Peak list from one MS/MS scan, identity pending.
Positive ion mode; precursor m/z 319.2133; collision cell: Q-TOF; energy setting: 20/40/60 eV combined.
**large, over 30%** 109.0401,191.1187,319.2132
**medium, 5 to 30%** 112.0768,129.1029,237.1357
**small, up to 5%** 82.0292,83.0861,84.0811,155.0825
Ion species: [M+H]+
Formula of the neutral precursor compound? C17H26N4O2
SMILES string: Cc1c(C(=O)N2CC(C)C(C(N)=O)C2)cnn1C1CCCCC1
